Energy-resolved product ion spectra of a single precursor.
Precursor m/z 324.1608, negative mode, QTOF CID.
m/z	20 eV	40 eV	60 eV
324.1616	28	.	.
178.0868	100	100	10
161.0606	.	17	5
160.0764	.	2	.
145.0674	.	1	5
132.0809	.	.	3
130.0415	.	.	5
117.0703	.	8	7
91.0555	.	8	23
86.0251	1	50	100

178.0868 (C10H12NO2-) dominates at low energy and 86.0251 (C3H4NO2-) at high energy.
Q: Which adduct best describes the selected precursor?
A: [M-H]-
Q: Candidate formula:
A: C20H23NO3
Q: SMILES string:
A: CCc1ccc(CC(=O)NC(C)(Cc2ccccc2)C(=O)O)cc1
